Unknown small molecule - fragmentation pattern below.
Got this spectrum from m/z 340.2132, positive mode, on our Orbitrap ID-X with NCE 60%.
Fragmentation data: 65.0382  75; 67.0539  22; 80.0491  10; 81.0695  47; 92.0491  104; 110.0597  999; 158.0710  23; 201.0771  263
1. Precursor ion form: [M+H]+
2. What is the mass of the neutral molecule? 339.2059
3. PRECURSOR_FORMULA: C19H26N5O+
4. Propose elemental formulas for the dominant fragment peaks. 201.0771 C10H9N4O+, 110.0597 C6H8NO+, 92.0491 C6H6N+
5. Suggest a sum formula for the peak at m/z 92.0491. C6H6N+
6. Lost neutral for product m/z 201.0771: C9H17N
7. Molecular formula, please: C19H25N5O
8. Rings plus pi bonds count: 10
9. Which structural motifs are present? urea, pyridine, piperidine, pyrazole
10. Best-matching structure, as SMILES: CC1CCN(C(=O)Nc2cnn(Cc3ccccn3)c2)CC12CCC2
11. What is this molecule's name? 9-methyl-N-{1-[(pyridin-2-yl)methyl]-1H-pyrazol-4-yl}-6-azaspiro[3.5]nonane-6-carboxamide
